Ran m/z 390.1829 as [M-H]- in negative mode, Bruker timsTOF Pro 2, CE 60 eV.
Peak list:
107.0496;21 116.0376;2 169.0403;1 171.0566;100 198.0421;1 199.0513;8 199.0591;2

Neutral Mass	391.1896
Precursor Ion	C23H24N3O3-
Fragments	199.0513 C11H7N2O2-; 171.0566 C10H7N2O-; 107.0496 C7H7O-
Formula	C23H25N3O3
Rdbe	13
Groups	amide, benzene ring, piperidine, pyrimidine
Smiles	c1cccc2nc(CCC(=O)N3CCC(Oc4ccc(C)cc4)CC3)[nH]c(=O)c12
